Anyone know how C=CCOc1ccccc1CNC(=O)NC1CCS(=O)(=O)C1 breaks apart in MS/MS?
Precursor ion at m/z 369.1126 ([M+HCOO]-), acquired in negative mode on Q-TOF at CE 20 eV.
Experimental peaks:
pk 78.9869 18.6; pk 117.0013 9.4; pk 162.0922 24.4; pk 205.0983 53.3; pk 323.1074 100.0
